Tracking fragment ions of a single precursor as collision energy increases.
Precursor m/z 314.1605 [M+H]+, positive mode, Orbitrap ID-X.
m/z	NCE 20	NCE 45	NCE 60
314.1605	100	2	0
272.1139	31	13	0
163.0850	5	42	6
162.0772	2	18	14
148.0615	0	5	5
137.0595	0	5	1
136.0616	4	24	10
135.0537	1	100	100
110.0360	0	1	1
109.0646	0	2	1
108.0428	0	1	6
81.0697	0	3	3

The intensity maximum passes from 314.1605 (C16H20N5O2+) at low energy to 135.0537 (C5H5N5+) at high energy.
Q: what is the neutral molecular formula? C16H19N5O2
Compound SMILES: CC(C)Oc1ccc(OCCn2cnc3c(N)ncnc32)cc1
